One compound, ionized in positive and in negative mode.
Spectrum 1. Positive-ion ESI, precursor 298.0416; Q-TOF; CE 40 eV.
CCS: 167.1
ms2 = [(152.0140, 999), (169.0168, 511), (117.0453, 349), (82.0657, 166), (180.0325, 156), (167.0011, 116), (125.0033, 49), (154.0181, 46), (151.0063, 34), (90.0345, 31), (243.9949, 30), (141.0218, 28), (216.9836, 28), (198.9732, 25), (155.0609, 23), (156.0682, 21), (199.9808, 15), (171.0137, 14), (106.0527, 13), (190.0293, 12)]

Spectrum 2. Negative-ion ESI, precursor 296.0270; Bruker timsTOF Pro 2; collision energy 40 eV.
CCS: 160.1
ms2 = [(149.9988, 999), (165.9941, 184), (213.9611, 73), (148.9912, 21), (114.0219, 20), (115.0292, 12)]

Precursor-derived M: 297.0343 from 298.0416 as [M+H]+, 297.0343 from 296.0270 as [M-H]-.
1. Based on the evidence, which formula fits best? C12H12ClN3O2S
2. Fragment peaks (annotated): from the [M+H]+ precursor, 151.0063 C7H4ClN2+; 117.0453 C7H5N2+; 82.0657 C5H8N+
3. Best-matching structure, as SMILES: CC#CCN(C)S(=O)(=O)c1c[nH]c2ncc(Cl)cc12
